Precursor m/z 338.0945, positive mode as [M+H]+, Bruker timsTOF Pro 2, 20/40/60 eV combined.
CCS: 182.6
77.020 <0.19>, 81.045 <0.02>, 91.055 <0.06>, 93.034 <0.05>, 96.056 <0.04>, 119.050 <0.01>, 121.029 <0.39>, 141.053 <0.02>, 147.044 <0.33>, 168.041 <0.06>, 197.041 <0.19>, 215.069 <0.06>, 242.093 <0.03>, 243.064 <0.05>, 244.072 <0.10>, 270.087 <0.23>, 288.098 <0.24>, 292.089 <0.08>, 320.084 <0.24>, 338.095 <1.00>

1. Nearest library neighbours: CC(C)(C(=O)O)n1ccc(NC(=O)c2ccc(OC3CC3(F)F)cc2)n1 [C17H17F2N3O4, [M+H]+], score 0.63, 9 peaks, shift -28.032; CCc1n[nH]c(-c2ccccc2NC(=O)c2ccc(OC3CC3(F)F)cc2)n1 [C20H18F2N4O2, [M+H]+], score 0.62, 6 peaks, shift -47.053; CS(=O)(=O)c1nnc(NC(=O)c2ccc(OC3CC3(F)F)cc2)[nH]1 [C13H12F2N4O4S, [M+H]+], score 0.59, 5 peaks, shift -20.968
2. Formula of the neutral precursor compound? C15H13F2N3O4
3. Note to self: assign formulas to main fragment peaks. 320.084 C15H12F2N3O3+; 288.098 C14H14N3O4+; 270.087 C14H12N3O3+; 147.044 C9H7O2+; 121.029 C7H5O2+
4. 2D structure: O=C(O)Cn1ccc(NC(=O)c2ccc(OC3CC3(F)F)cc2)n1
